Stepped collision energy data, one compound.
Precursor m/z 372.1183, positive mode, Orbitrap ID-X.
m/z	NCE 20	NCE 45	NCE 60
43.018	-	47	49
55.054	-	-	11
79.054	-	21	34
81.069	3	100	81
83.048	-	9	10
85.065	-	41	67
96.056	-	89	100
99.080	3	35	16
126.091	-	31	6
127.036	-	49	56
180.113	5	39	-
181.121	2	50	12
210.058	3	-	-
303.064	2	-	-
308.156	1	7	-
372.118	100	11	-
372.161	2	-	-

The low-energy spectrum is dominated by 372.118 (C16H20F2N3O3S+), the high-energy spectrum by 96.056 (C4H6N3+).
- Ionization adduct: [M+H]+
- Product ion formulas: 181.121 C9H15N3O+; 180.113 C9H14N3O+; 127.036 C7H5F2+; 99.080 C6H11O+; 96.056 C4H6N3+; 85.065 C5H9O+; 83.048 C3H5N3+; 81.069 C6H9+
- what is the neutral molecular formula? C16H19F2N3O3S
- Give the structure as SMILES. c1(F)ccc(F)c(CS(=O)(=O)Nc2cnn(CC3CCCCO3)c2)c1
